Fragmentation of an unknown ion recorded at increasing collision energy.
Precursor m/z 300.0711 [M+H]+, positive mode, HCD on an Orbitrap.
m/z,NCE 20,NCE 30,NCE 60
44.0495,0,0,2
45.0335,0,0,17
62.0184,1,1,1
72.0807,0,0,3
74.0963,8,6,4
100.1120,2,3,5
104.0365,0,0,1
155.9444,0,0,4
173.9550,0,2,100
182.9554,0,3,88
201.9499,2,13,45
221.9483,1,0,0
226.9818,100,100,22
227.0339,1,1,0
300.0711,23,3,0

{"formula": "C12H18BrN3O", "smiles": "CCN(CC)CCNC(=O)c1ccc(Br)cn1", "name": "5-bromo-N-(2-(diethylamino)ethyl)picolinamide"}
